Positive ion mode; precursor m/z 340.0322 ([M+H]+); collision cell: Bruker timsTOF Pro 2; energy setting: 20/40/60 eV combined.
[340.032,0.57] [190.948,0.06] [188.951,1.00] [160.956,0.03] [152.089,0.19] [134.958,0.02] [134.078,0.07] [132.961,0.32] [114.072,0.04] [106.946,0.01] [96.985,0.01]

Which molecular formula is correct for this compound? C13H13Cl2F2NO3. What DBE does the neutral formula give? 6. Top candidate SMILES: O=C(c1cc(Cl)cc(Cl)c1O)N1CCC(O)(C(F)F)CC1.
